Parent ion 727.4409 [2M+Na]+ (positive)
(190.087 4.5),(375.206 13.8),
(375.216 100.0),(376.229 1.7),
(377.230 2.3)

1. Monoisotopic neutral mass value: 352.2263
2. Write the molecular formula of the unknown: C21H28N4O
3. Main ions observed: 375.216 C21H28N4NaO+
4. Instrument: Bruker timsTOF Pro 2
5. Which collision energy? 40 eV
6. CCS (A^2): 265.1
